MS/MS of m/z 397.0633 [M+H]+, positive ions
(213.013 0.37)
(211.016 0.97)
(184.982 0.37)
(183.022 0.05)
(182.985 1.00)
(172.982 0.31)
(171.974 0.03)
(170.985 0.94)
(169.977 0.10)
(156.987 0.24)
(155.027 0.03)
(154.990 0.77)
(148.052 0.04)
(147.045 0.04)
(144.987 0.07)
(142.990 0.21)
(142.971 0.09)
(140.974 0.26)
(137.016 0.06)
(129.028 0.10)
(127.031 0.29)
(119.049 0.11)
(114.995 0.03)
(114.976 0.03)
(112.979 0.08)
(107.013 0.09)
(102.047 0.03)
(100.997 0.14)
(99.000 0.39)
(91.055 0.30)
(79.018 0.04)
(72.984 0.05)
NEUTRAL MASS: 396.0547
CANDIDATE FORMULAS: C11H21FO10S2 (0.0 ppm), C13H24ClF2O3PS2 (-0.2 ppm), C17H17ClN2O5S (+3.4 ppm), C17H18Cl2N4OS (-4.6 ppm); 233 CHNOPSFCl formulas within 10 ppm
FORMULA: C17H17ClN2O5S
RDBE: 10
GROUPS: ester; amide; benzene ring; thiazole; aryl chloride
SMILES: CCOC(=O)Cc1csc(NC(=O)c2cc(Cl)c3c(c2)OCCCO3)n1
INSTRUMENT: Bruker timsTOF Pro 2
COLLISION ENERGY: 60 eV
CCS: 198.5
